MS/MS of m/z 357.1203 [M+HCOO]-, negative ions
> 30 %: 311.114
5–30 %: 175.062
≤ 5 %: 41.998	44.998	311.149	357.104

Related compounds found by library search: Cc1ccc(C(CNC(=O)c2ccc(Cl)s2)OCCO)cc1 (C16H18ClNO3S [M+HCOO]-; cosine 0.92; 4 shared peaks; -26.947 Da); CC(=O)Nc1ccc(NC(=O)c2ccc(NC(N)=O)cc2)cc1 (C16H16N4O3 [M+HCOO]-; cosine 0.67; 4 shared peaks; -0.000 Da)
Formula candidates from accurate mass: C16H16N4O3 (-0.5 ppm), C13H25FO3S2 (-2.6 ppm), C13H17FN4O4 (-4.1 ppm); 22 CHNOPSFCl formulas within 5 ppm
Based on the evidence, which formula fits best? C16H16N4O3
Note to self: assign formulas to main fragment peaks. 311.114 C16H15N4O3-; 44.998 CHO2-
Candidate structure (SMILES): O=C(Cc1ccc2c(c1)OCO2)N1CC(Nc2ccncn2)C1
Common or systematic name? 2-(2H-1,3-benzodioxol-5-yl)-1-{3-[(pyrimidin-4-yl)amino]azetidin-1-yl}ethan-1-one
MS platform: Orbitrap ID-X
Collision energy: 15% (normalized)
